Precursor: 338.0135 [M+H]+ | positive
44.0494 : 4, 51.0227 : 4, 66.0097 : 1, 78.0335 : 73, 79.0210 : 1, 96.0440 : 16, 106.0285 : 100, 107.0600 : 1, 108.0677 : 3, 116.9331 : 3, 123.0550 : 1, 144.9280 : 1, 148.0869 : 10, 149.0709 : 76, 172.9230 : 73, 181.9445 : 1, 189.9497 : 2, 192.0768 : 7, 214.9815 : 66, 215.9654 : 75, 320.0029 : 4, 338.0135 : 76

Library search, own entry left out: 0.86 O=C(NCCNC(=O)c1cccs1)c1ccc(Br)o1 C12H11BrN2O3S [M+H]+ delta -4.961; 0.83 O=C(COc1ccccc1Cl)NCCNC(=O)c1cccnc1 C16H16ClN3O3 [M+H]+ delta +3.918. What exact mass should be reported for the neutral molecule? 337.0062. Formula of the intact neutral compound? C13H12BrN3O3. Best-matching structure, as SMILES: O=C(NCCNC(=O)c1ccc(Br)o1)c1cccnc1. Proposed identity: N-(2-{[(5-bromofuran-2-yl)carbonyl]amino}ethyl)pyridine-3-carboxamide. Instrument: Orbitrap ID-X. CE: stepped or merged NCE 20/30/60.
